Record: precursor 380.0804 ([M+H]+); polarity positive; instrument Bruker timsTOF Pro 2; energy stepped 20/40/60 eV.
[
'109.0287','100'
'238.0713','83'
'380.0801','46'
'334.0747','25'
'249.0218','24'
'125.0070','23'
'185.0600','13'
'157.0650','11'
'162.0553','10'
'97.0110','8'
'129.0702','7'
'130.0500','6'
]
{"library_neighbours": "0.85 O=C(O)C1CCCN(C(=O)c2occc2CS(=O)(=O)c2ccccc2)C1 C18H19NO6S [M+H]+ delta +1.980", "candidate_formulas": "C17H17NO7S (+1.5 ppm), C12H18ClF4N3O2S (-3.5 ppm), C16H12F3N5OS (+4.4 ppm), C18H18FNO3S2 (+5.0 ppm), C11H17ClF3N3O6 (-7.1 ppm); 149 CHNOPSFCl formulas within 10 ppm", "formula": "C17H17NO7S", "precursor_ion": "C17H18NO7S+", "fragments": "334.0747 C16H16NO5S+; 238.0713 C11H12NO5+; 109.0287 C6H5O2+", "neutral_losses": "CH2O2 (formic acid (or H2O + CO)) to 334.0747", "name": "4-{3-[(benzenesulfonyl)methyl]furan-2-carbonyl}morpholine-2-carboxylic acid", "smiles": "O=C(O)C1CN(C(=O)c2occc2CS(=O)(=O)c2ccccc2)CCO1"}
